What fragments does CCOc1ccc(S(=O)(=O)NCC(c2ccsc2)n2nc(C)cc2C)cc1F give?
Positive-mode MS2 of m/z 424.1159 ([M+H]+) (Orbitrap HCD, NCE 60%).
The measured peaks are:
strong (>30%): 97.076 [C5H9N2+] 125.029 [C6H7NS+] 127.019 167.061 139.030
medium (5-30%): 174.986 [C6H4FO3S+] 80.049 [C5H6N+] 157.066 83.029 [C5H4F+] 124.021 [C6H6NS+] 203.017 [C8H8FO3S+] 129.034 109.028 91.054 [C7H7+] 109.045 [C7H6F+] 155.050
